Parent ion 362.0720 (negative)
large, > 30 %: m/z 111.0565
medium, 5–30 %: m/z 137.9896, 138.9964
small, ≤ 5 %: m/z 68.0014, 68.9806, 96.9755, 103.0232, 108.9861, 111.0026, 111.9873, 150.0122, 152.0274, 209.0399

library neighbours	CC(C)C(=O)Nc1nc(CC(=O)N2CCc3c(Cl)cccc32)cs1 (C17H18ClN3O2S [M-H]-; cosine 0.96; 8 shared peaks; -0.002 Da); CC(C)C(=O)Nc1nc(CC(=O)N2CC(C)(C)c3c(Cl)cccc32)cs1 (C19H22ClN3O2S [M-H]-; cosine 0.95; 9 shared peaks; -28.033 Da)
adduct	[M-H]-
candidate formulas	C12H18ClF4N3OS (-0.7 ppm), C16H15FN3O4P (+2.4 ppm), C17H18ClN3O2S (-4.3 ppm), C20H14ClN3O2 (+5.0 ppm), C11H22FNO7S2 (-8.0 ppm); 113 CHNOPSFCl formulas within 10 ppm
formula	C17H18ClN3O2S
fragments	152.0274 C8H7ClN-; 138.9964 C5H3N2OS-
smiles	CC(C)C(=O)Nc1nc(CC(=O)N2CCc3ccc(Cl)cc32)cs1
name	N-{4-[2-(6-chloro-2,3-dihydro-1H-indol-1-yl)-2-oxoethyl]-1,3-thiazol-2-yl}-2-methylpropanamide
instrument	Bruker timsTOF Pro 2
collision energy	60 eV
ccs	191.1
